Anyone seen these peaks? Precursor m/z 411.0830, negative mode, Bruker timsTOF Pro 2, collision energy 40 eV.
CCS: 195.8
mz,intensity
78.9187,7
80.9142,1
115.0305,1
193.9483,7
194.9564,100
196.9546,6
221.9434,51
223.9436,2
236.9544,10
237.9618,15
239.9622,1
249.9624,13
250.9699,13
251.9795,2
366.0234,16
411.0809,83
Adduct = [M-H]-
Neutral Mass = 412.0899
Formula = C20H21BrN4O
Smiles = CN(C)C1(CNC(=O)c2c[nH]c3ncc(Br)cc23)Cc2ccccc2C1
